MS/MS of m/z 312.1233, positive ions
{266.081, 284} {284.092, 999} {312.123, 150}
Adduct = [M+H]+
Formula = C18H17NO4
Neutral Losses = C2H4 (ethylene) to 284.092, C2H6O (ethanol) to 266.081
Smiles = CCOC(=O)c1cc2c(n(-c3ccccc3)c1=O)CCCC2=O
Name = ethyl 2,5-dioxo-1-phenyl-1,2,5,6,7,8-hexahydro-3-quinolinecarboxylate
Instrument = Orbitrap ID-X
Collision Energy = 20% (normalized)
